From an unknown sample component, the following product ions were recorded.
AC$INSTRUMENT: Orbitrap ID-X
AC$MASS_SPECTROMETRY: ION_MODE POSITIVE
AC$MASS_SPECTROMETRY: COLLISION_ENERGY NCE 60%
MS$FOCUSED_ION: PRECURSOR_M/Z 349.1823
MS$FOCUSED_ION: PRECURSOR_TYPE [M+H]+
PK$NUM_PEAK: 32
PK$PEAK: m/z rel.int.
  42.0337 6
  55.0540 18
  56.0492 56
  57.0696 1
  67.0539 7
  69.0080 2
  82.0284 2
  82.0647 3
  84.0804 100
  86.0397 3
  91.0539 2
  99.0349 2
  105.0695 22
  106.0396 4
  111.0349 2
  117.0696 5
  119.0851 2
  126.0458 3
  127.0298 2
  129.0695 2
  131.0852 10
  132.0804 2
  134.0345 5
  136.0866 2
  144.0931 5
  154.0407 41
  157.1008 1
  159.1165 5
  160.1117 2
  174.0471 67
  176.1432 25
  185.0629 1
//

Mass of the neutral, [M+H]+ basis: 349.1823 - 1.0073 = 348.1750 Da
How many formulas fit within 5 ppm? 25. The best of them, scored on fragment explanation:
C14H29N4O2PS +0.4 ppm, 81%
C13H25FN6O2S +1.9 ppm, 82%
C18H22F2N4O -3.3 ppm, 100%
Selected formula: C18H22F2N4O (error -3.3 ppm, RDBE 9).
How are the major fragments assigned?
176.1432 C12H18N+, loss of C6H5F2N3O
174.0471 C6H6F2N3O+, loss of C12H17N
154.0407 C6H5FN3O+, loss of C12H18FN
105.0695 C8H9+, loss of C10H14F2N4O
84.0804 C5H10N+, loss of C13H13F2N3O; tetrahydropyridinium (piperidine type)
56.0492 C3H6N+, loss of C15H17F2N3O
55.0540 C4H7+, loss of C14H16F2N4O
Structure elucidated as C(=O)(Nc1ccn(CC(F)F)n1)N1CCC(c2ccccc2C)CC1; its formula is C18H22F2N4O.
